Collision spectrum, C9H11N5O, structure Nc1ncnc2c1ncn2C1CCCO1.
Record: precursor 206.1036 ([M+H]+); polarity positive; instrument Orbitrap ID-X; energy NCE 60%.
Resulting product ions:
43.0542 2
71.0490 11
94.0398 8
119.0351 20
136.0617 100
137.0458 10
